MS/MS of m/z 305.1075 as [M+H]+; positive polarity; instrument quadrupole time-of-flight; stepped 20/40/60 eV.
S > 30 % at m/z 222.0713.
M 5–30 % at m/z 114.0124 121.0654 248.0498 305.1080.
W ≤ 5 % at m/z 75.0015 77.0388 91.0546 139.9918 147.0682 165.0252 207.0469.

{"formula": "C14H16N4O2S", "name": "1-{5-[(3-methoxyphenyl)methyl]-1,3,4-thiadiazol-2-yl}-3-(prop-2-en-1-yl)urea", "smiles": "COc1cccc(Cc2nnc(NC(=O)NCC=C)s2)c1"}
